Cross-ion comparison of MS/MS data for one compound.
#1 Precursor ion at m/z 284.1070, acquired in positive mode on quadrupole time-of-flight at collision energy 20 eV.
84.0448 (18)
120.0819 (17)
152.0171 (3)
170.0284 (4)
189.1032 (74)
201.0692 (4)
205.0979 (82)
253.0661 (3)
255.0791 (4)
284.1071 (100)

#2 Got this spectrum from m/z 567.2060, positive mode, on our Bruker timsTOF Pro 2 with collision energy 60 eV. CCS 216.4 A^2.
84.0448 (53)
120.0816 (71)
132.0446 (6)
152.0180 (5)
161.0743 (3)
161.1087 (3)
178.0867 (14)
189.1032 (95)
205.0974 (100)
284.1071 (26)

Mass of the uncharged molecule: 283.0997 from 284.1070 as [M+H]+, 283.0994 from 567.2060 as [2M+H]+.
FORMULA: C12H17N3O3S
FRAGMENTS: from the [2M+H]+ precursor, 189.1032 C11H13N2O+, 161.1087 C10H13N2+, 132.0446 C8H6NO+, 84.0448 C4H6NO+
SMILES: N(C)S(=O)(=O)c1ccc(CNC(=O)N2CCC2)cc1
NAME: N-{[4-(methylsulfamoyl)phenyl]methyl}azetidine-1-carboxamide
